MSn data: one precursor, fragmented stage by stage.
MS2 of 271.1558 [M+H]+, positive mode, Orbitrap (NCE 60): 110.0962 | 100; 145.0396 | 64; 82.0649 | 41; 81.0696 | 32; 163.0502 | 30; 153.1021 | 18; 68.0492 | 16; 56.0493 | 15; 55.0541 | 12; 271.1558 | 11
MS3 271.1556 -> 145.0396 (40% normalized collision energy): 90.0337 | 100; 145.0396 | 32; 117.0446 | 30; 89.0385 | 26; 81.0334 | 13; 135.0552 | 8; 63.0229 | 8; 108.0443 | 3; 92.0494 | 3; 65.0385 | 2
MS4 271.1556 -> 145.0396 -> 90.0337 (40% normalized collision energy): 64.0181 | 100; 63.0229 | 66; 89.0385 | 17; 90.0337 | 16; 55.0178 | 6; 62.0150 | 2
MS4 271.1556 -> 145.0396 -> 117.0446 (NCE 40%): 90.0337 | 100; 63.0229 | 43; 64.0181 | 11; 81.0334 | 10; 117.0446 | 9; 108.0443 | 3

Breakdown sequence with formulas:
C15H19N4O+ -(C7H14N2)-> C8H5N2O+ -(C2HNO)-> C6H4N+
C15H19N4O+ -(C7H14N2)-> C8H5N2O+ -(CO)-> C7H5N2+
Molecular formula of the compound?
C15H18N4O
Which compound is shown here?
Facinicline
Write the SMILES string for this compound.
O=C(NC1CN2CCC1CC2)c1n[nH]c2ccccc12
